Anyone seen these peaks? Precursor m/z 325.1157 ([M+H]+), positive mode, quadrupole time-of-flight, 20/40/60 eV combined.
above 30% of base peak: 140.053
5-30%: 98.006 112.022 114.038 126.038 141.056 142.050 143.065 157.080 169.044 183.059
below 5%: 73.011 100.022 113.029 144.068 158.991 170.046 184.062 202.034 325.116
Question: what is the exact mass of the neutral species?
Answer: 324.1079
Question: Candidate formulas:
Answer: C8H19F3N4O4S (+1.6 ppm), C14H20N4OS2 (+1.8 ppm), C18H19ClF2O (-2.5 ppm), C15H21N2O2PS (+7.1 ppm); 61 CHNOPSFCl formulas within 10 ppm
Question: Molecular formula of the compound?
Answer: C14H20N4OS2
Question: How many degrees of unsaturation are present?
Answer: 7
Question: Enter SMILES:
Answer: CCC(NC(=O)NCC(C)c1nccs1)c1nc(C)cs1
